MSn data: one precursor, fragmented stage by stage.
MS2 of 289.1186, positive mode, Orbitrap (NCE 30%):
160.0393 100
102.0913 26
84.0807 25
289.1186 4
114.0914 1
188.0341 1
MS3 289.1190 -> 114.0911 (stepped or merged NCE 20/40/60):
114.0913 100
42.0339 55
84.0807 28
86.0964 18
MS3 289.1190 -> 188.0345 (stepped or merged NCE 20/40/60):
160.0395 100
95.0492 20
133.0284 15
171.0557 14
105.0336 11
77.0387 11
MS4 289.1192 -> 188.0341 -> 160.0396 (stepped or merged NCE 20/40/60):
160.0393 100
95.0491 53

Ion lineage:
C15H17N2O4+ -(C9H5NO3)-> C6H12NO+
C15H17N2O4+ -(C5H11NO)-> C10H6NO3+ -(CO)-> C9H6NO2+
Adduct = [M+H]+
Formula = C15H16N2O4
Smiles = CCC1(O)CN(C(=O)CN2C(=O)c3ccccc3C2=O)C1
